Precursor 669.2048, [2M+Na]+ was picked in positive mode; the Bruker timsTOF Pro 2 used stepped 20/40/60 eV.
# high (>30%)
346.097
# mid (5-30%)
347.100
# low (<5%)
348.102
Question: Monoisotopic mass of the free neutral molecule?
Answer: 323.1070
Question: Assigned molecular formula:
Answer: C18H14FN3O2
